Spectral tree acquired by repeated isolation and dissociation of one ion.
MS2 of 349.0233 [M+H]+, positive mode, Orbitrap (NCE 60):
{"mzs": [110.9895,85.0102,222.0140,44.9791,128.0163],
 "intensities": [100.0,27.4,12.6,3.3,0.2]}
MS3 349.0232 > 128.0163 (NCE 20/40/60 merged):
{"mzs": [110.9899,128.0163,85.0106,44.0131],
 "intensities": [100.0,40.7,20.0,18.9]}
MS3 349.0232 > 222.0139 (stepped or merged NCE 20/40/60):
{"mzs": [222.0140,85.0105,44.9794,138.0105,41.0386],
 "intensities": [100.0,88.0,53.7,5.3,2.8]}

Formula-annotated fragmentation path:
C16H14ClN2OS2+ -(C11H8ClNS)-> C5H6NOS+
C16H14ClN2OS2+ -(C5H5NOS)-> C11H9ClNS+
FORMULA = C16H13ClN2OS2
SMILES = O=C(NCCc1csc(-c2ccc(Cl)cc2)n1)c1cccs1
NAME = N-{2-[2-(4-chlorophenyl)-1,3-thiazol-4-yl]ethyl}thiophene-2-carboxamide
